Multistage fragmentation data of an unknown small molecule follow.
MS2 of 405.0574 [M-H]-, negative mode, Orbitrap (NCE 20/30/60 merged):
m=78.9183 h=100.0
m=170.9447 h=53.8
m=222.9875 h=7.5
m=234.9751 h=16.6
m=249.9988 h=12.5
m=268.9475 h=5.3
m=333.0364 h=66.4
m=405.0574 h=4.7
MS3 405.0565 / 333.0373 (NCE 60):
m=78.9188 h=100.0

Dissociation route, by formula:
C17H18BrN4O3-, minus C3H4O2 gives C14H14BrN4O-
- what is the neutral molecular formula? C17H19BrN4O3
- Top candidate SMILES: CC(Oc1ccc(Br)cc1)C(=O)Nc1cnn(CC(=O)NC2CC2)c1
